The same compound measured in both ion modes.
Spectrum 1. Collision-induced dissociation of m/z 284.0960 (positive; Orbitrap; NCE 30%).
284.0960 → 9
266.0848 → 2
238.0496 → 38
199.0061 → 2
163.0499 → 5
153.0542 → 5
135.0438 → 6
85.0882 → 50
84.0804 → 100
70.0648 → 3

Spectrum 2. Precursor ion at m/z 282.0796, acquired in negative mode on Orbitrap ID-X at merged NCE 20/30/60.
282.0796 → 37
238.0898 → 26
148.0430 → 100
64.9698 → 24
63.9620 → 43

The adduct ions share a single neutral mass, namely 283.0887 from 284.0960 as [M+H]+; 283.0869 from 282.0796 as [M-H]-.
Formula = C13H17NO4S
Fragments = from the [M+H]+ precursor, 135.0438 C8H7O2+, 85.0882 C5H11N+, 84.0804 C5H10N+
Smiles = Cc1ccc(C(=O)O)cc1S(=O)(=O)N1CCCCC1
